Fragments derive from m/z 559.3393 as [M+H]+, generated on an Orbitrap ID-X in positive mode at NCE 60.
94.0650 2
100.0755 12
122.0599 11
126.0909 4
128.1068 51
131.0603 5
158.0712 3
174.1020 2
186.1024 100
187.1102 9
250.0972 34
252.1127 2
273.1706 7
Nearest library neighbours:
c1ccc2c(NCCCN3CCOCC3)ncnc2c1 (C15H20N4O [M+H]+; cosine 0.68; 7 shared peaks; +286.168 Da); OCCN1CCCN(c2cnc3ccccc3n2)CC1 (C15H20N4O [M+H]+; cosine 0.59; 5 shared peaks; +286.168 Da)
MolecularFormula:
C32H42N6O3
Degree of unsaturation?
15
Give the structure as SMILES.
Cc1ccc(CCCO)c(NCc2ccc3nc(NCCCN4CCOCC4)n(Cc4nc(C)ccc4O)c3c2)c1
